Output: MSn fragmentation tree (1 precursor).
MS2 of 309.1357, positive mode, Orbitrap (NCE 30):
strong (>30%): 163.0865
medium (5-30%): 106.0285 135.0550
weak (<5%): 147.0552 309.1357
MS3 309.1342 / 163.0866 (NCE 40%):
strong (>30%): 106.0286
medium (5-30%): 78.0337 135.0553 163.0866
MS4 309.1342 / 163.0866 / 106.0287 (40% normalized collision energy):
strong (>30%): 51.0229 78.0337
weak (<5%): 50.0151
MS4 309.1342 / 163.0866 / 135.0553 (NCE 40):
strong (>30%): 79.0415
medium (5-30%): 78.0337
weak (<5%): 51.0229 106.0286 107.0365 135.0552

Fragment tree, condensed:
C17H17N4O2+, minus C8H6N2O gives C9H11N2O+, minus C3H7N gives C6H4NO+
C17H17N4O2+, minus C8H6N2O gives C9H11N2O+, minus C2H4 gives C7H7N2O+
{"adduct": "[M+H]+", "formula": "C17H16N4O2", "smiles": "O=C(NCCCn1cnc2ccccc2c1=O)c1ccncc1"}
